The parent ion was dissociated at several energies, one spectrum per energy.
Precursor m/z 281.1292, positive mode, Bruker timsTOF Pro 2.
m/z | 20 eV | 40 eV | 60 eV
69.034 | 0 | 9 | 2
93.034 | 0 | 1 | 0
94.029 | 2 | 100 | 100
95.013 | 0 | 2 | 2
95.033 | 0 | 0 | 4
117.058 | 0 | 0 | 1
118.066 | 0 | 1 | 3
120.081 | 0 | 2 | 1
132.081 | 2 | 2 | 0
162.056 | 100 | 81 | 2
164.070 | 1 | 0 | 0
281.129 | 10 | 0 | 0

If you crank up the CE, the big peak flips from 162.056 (C9H8NO2+) to 94.029 (C5H4NO+).
Q: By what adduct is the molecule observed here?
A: [M+H]+
Q: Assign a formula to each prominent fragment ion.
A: 162.056 C9H8NO2+, 94.029 C5H4NO+
Q: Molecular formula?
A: C17H16N2O2
Q: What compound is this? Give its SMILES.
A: Cc1oc(-c2ccco2)nc1CN1CCc2ccccc21
